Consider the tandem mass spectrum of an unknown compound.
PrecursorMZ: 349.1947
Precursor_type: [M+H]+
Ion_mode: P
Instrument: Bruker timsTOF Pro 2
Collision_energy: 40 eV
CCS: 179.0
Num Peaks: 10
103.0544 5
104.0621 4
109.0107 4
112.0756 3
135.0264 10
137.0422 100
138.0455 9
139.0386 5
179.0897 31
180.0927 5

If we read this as [M+H]+, the neutral should be 349.1947 - 1.0073 = 348.1874 Da.
With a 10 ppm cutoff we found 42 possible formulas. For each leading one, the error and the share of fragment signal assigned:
C19H28N2O2S +0.8 ppm, 97%
C16H29FN2O3S -2.5 ppm, 91%
C12H25FN8OS +5.2 ppm, 92%
Result: C19H28N2O2S explains the most MS/MS signal at +0.8 ppm, RDBE 7.
Explaining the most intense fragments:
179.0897 C11H15S+, loss of C8H14N2O2
137.0422 C8H9S+, loss of C11H20N2O2
135.0264 C8H7S+, loss of C11H22N2O2
104.0621 C8H8+, loss of C11H21N2O2S
103.0544 C8H7+, loss of C11H22N2O2S
Structure: C(=O)(NC(C)c1ccc(SC(C)C)cc1)C1CCN(C(C)=O)CC1 (C19H28N2O2S).
